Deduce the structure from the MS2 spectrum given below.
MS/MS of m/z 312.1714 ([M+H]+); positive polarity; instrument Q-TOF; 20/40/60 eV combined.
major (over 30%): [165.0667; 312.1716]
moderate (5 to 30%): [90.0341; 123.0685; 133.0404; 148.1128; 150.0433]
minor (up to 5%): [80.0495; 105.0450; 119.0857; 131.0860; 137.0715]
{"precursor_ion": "C18H22N3O2+", "formula": "C18H21N3O2", "smiles": "COc1cc(CNC(=O)N2CCc3cc(C)ccc3C2)ccn1"}
